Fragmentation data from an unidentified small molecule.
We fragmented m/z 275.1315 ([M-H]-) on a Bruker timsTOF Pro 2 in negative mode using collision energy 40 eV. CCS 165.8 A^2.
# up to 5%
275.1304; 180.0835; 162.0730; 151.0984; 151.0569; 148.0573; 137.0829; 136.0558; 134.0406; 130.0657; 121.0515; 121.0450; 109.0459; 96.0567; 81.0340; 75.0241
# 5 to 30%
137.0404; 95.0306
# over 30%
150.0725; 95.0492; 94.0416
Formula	C14H17FN4O
Groups	tertiary amine, benzene ring, morpholine, aryl fluoride
Smiles	CC(c1nnc[nH]1)N1CCOC(c2cccc(F)c2)C1
Name	2-(3-fluorophenyl)-4-[1-(4H-1,2,4-triazol-3-yl)ethyl]morpholine
